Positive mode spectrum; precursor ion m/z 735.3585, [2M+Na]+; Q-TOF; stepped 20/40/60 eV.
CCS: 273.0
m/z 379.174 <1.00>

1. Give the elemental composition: C19H24N4O3
2. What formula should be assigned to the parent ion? C38H48N8NaO6+
3. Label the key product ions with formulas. 379.174 C19H24N4NaO3+
